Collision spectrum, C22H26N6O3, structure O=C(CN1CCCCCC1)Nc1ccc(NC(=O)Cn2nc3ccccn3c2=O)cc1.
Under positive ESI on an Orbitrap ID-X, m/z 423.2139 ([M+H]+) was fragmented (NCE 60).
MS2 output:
> 44.0493 3 (C2H6N+)
> 55.0540 5 (C4H7+)
> 58.0649 51 (C3H8N+)
> 112.1117 100 (C7H14N+)
